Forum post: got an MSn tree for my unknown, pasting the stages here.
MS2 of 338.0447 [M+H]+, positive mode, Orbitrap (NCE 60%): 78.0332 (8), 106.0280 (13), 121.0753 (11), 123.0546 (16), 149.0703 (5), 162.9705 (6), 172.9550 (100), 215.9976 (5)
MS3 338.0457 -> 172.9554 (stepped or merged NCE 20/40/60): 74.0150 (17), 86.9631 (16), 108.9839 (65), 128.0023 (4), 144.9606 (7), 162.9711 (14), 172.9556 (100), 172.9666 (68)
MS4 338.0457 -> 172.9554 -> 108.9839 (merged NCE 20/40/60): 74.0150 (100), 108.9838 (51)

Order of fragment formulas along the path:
C15H14Cl2N3O2+ -(C8H11N3O)-> C7H3Cl2O+ -(CHClO)-> C6H2Cl+
FORMULA: C15H13Cl2N3O2
SMILES: O=C(NCCNC(=O)c1ccc(Cl)c(Cl)c1)c1ccncc1
NAME: N-{2-[(3,4-dichlorobenzoyl)amino]ethyl}isonicotinamide
